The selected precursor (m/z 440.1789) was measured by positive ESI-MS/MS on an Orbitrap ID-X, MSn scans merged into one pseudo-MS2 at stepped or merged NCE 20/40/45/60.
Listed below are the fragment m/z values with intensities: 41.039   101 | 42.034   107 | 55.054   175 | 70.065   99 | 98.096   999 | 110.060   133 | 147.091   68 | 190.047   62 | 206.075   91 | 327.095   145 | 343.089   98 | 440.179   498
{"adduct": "[M+H]+", "formula": "C21H24F3N3O4", "fragments": "327.095 C15H14F3N2O3+, 98.096 C6H12N+, 55.054 C4H7+", "smiles": "COc1cn(CC(=O)Nc2ccc(OC(F)(F)F)cc2)c(CN2CCCCC2)cc1=O"}
